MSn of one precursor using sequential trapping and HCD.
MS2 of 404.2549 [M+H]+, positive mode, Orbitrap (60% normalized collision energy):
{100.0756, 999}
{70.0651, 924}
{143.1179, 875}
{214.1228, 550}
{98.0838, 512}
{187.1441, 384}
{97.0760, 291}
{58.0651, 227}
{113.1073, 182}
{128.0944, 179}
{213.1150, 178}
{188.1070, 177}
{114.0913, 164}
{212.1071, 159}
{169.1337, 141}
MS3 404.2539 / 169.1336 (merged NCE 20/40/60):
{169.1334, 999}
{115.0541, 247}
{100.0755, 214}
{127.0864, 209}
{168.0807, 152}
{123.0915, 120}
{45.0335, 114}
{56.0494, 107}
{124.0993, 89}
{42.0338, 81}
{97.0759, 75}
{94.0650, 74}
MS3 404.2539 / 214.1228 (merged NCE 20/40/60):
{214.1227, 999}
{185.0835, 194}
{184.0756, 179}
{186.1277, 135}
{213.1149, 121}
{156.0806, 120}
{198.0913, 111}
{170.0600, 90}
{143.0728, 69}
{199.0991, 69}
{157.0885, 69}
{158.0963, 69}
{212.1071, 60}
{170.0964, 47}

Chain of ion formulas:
C22H34N3O4+, minus C13H17NO3 gives C9H17N2O+
C22H34N3O4+, minus C8H18N2O3 gives C14H16NO+
Formula	C22H33N3O4
Smiles	CCn1c(C)c(C(C)=O)c2cc(OCC(O)CN3CCN(CCO)CC3)ccc21
